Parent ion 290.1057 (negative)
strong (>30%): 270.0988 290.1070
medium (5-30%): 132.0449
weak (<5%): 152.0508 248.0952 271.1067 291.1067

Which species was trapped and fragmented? [M-H]-. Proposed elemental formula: C13H14FN5O2. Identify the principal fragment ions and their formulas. 270.0988 C13H12N5O2-; 248.0952 C11H11FN5O-; 132.0449 C8H6NO-. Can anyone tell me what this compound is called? N-(1,3-dimethyl-1H-1,2,4-triazol-5-yl)-3-acetamido-4-fluorobenzamide. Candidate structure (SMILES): CC(=O)Nc1cc(C(=O)Nc2nc(C)nn2C)ccc1F. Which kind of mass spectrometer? Bruker timsTOF Pro 2. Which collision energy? 20 eV. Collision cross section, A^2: 179.3.
